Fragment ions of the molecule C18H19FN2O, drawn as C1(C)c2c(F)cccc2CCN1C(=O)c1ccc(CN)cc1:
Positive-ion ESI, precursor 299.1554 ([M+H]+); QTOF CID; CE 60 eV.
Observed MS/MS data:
strong (>30%): 77.0391 89.0390 105.0338 109.0452
medium (5-30%): 79.0545 106.0657 116.0499 134.0581
